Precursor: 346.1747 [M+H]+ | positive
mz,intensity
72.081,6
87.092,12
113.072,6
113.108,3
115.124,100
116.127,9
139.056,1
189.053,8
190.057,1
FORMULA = C16H22F3N3O2
PRECURSOR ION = C16H23F3N3O2+
FRAGMENTS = 189.053 C9H8F3O+; 115.124 C6H15N2+; 113.072 C5H9N2O+; 87.092 C4H11N2+; 72.081 C4H10N+
SMILES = COc1ccc(C(NC(=O)N2CCCN(C)CC2)C(F)(F)F)cc1
NAME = 4-methyl-N-[2,2,2-trifluoro-1-(4-methoxyphenyl)ethyl]-1,4-diazepane-1-carboxamide
INSTRUMENT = Bruker timsTOF Pro 2
COLLISION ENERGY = 40 eV
CCS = 180.0
